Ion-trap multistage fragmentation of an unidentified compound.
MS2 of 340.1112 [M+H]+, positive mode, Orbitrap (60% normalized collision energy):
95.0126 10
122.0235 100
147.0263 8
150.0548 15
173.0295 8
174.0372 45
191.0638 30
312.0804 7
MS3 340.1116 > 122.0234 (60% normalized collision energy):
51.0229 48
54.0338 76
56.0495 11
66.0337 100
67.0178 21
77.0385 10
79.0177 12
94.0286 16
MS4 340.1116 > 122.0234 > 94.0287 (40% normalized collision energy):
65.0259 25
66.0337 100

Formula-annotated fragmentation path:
C18H18N3O2S+ -(C12H14N2S)-> C6H4NO2+ -(CO)-> C5H4NO+
MolecularFormula: C18H17N3O2S. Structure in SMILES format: c1ncc(CNC(=O)c2ccc(OCC)nc2)cc1-c1cccs1.
